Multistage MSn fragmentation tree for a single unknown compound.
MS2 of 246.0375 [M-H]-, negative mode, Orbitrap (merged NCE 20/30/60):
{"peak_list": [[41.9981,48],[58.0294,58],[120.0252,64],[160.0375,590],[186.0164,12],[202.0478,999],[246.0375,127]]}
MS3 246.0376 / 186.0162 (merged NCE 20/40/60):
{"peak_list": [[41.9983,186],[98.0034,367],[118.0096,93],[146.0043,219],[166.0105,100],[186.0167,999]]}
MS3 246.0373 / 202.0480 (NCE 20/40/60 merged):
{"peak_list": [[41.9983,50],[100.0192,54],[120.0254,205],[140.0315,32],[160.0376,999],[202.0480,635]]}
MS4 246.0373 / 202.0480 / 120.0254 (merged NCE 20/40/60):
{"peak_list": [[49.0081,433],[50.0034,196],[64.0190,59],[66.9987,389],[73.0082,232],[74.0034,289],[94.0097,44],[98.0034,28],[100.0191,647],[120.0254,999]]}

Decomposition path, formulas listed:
C10H7F3NO3-, minus C2H4O2 gives C8H3F3NO-
C10H7F3NO3-, minus CO2 gives C9H7F3NO-
What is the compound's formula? C10H8F3NO3
2D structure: CC(=O)Nc1cc(C(=O)O)cc(C(F)(F)F)c1
